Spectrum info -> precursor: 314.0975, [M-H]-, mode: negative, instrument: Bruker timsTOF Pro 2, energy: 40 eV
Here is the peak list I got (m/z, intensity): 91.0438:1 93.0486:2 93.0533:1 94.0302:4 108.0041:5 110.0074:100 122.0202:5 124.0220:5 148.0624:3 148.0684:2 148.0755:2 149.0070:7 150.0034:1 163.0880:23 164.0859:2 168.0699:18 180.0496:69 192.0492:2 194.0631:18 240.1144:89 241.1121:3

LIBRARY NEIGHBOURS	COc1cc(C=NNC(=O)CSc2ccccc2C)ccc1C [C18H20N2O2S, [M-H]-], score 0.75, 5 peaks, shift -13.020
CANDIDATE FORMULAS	C16H17N3O2S (+2.0 ppm), C14H22NO3PS (-3.3 ppm), C13H16ClF2N5 (-4.6 ppm); 48 CHNOPSFCl formulas within 10 ppm
FORMULA	C16H17N3O2S
PRECURSOR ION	C16H16N3O2S-
SMILES	CN(C)C(=O)c1ccc(NC(=O)CSc2ccccn2)cc1
